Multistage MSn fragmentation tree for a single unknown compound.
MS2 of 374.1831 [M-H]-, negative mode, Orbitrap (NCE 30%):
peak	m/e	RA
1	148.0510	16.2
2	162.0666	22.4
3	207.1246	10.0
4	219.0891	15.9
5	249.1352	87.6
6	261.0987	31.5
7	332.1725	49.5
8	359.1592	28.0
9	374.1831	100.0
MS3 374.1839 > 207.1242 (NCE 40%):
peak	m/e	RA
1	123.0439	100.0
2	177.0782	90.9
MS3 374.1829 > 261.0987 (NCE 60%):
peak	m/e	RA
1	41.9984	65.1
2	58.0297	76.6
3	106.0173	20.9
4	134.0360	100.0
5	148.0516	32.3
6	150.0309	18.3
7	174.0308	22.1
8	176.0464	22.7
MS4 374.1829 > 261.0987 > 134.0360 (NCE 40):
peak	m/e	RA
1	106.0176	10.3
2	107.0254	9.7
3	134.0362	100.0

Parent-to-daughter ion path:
C18H24N5O4- -(C8H9NO3)-> C10H15N4O-
C18H24N5O4- -(C6H11NO)-> C12H13N4O3- -(C6H9NO2)-> C6H4N3O-
FORMULA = C18H25N5O4
SMILES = COc1ccc(NC(=O)C2CCNC(=O)C2)c(N2CCN(C(C)=O)CC2)n1
